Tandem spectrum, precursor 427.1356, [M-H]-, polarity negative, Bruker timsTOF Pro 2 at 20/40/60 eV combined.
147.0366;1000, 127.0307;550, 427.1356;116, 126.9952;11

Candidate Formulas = C24H26Cl2N2O (+1.5 ppm), C22H22ClFN4O2 (+3.1 ppm), C15H16F4N10O (-3.7 ppm), C12H26ClN8O5P (-5.5 ppm), C17H25ClN6O3S (+7.3 ppm); 225 CHNOPSFCl formulas within 10 ppm
Formula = C22H22ClFN4O2
Smiles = O=C(NC1CCN(CCOc2ccc(Cl)cc2)CC1)c1cc2nccnc2cc1F
